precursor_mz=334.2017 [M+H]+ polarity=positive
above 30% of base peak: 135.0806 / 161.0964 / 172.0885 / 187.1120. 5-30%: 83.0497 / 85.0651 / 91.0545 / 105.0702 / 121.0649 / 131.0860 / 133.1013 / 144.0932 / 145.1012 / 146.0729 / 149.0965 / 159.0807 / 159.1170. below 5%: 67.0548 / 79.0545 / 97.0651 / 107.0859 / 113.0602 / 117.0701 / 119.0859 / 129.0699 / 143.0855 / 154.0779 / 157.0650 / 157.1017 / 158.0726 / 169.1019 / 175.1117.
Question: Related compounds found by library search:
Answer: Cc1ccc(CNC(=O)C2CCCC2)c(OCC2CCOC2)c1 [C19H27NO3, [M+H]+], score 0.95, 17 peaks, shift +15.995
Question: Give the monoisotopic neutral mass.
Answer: 333.1940
Question: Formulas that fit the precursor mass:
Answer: C19H27NO4 (+1.2 ppm), C17H29F2NOS (+1.9 ppm), C20H23N5 (-2.8 ppm), C17H24FN5O (-6.2 ppm); 21 CHNOPSFCl formulas within 10 ppm
Question: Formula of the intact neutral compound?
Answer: C19H27NO4
Question: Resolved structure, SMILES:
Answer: Cc1ccc(CNC(=O)C2CCOCC2)c(OCC2CCOC2)c1
Question: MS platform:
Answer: Bruker timsTOF Pro 2
Question: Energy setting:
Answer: 40 eV
Question: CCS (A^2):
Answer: 179.3
